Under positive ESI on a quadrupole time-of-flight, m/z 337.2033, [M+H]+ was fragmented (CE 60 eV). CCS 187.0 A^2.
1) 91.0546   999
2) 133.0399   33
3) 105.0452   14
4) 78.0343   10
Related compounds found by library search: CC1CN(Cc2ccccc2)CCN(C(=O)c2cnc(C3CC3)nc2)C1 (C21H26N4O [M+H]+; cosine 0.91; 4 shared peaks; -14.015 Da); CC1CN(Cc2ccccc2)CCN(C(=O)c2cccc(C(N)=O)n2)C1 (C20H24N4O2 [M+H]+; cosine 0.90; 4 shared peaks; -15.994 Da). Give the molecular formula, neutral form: C20H24N4O. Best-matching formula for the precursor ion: C20H25N4O+. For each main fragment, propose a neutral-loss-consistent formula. 133.0399 C7H5N2O+; 91.0546 C7H7+. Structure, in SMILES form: Cn1cc(C#N)cc1C(=O)NCC1CCN(Cc2ccccc2)CC1.
